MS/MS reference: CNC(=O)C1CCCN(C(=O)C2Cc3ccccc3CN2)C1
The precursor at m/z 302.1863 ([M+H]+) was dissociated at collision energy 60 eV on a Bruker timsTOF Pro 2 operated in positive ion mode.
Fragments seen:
84.0816 <18> [C5H10N+] | 103.0549 <7> [C8H7+] | 105.0706 <13> [C8H9+] | 114.0920 <5> [C6H12NO+]
115.0549 <15> [C9H7+] | 117.0578 <23> [C8H7N+] | 130.0657 <100> [C9H8N+] | 132.0813 <46> [C9H10N+]
CCS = 171.8
